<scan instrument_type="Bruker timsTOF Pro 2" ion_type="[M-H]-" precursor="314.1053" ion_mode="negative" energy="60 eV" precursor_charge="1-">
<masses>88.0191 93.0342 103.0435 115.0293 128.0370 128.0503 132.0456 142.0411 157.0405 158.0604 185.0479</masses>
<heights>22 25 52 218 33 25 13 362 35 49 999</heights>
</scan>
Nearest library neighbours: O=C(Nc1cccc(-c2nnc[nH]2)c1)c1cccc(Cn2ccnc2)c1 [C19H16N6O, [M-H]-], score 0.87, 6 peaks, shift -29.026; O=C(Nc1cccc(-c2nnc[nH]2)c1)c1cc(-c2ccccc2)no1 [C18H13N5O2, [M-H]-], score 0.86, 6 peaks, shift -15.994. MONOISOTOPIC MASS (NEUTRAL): 315.1120. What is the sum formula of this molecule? C18H13N5O. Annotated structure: c12cccnc1c(C(=O)Nc1cccc(-c3nnc[nH]3)c1)ccc2.
